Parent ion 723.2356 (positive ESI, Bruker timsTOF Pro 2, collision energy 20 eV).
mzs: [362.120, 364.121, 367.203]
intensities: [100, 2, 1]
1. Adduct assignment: [2M+H]+
2. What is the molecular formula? C19H17F2NO4
3. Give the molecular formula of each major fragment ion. 362.120 C19H18F2NO4+
